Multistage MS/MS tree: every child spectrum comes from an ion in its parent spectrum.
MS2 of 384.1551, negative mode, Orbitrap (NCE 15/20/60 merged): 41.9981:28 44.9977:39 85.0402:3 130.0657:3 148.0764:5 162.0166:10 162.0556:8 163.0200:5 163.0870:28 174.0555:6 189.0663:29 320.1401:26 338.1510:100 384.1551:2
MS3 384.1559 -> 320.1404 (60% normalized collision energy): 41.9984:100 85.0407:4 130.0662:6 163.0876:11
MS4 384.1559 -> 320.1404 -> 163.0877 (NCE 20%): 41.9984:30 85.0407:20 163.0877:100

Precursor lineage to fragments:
C20H22N3O5- -(CH4O3)-> C19H18N3O2- -(C10H7NO)-> C9H11N2O-
adduct: [M+HCOO]-
formula: C19H21N3O3
smiles: O=C(NCCNC(=O)c1ccccc1)NC1c2ccccc2CC1O
